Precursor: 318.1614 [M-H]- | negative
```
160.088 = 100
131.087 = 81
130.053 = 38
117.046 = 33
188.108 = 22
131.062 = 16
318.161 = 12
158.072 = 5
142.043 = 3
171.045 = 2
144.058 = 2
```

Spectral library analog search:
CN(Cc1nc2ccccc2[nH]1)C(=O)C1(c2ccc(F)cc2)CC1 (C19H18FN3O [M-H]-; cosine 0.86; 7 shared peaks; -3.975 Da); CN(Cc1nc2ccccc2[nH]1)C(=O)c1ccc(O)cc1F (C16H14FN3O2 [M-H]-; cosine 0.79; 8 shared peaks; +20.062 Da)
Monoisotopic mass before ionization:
319.1685
Assigned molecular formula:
C20H21N3O
Key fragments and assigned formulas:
188.108 C12H14NO-; 160.088 C9H10N3-; 131.087 C10H11-; 130.053 C8H6N2-; 117.046 C7H5N2-
Report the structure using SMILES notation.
Cc1cccc(C2(C(=O)N(C)Cc3nc4ccccc4[nH]3)CC2)c1
Instrument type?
Bruker timsTOF Pro 2
Energy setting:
40 eV
Collision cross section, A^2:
183.5
